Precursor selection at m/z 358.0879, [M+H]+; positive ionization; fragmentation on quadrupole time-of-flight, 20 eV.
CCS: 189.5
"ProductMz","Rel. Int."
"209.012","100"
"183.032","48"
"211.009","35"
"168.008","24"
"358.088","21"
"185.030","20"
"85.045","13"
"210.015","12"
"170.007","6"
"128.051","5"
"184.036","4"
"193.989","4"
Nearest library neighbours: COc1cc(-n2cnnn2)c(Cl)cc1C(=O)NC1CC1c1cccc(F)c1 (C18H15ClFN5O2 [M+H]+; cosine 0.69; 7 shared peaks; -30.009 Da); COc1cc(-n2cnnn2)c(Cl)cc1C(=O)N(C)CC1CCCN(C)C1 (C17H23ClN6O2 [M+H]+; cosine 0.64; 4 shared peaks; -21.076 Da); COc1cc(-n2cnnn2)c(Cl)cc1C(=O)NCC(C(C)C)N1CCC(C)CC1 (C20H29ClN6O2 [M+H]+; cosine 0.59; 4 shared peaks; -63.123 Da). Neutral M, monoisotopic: 357.0804. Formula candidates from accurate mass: C14H14ClF2N5O2 (+0.6 ppm), C17H16ClN5S (-2.4 ppm), C13H18ClF2NO6 (+4.3 ppm), C11H20NO10P (-5.2 ppm), C13H15F4NO6 (-8.2 ppm); 108 CHNOPSFCl formulas within 10 ppm. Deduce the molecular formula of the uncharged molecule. C14H14ClF2N5O2. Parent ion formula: C14H15ClF2N5O2+. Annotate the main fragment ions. 128.051 C6H7FNO+, 85.045 C5H6F+. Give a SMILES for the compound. COc1cc(-n2cnnn2)c(Cl)cc1C(=O)NC1CCCC1(F)F.
